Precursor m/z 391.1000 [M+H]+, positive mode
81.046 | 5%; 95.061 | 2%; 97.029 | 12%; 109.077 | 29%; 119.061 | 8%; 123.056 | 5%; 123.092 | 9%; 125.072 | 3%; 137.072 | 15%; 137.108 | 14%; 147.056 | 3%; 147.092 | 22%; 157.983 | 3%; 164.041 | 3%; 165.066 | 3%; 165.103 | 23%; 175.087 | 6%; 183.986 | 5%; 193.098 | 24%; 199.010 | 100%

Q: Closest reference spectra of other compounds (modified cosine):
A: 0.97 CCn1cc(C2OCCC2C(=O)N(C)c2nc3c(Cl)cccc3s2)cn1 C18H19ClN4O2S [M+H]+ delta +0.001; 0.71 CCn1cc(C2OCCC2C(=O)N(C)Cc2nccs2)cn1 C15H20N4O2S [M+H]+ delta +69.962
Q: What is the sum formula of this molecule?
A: C18H19ClN4O2S
Q: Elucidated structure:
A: CCn1cc(C2OCCC2C(=O)N(C)c2nc3cccc(Cl)c3s2)cn1
Q: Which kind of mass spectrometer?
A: Bruker timsTOF Pro 2
Q: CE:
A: 40 eV
Q: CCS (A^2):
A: 193.1
